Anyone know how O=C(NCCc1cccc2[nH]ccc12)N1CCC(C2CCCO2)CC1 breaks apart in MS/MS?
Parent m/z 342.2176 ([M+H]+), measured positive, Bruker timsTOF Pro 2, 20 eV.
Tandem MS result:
(138.1283 15%) [C9H16N+] (144.0812 4%) [C10H10N+] (156.1390 100%) [C9H18NO+] (182.1184 30%) [C10H16NO2+] (187.0872 3%) [C11H11N2O+] (342.2183 55%) [C20H28N3O2+]
Collision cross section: 181.0
